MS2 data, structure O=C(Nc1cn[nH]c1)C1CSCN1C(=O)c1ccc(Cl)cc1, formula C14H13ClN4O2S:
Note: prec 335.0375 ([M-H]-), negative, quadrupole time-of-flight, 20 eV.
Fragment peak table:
Abundant, > 30 %: 168.024,335.038 | Less abundant, 5–30 %: 170.968,180.022,197.979,220.028,289.050 | Low abundance, ≤ 5 %: 134.036
Collision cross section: 176.7
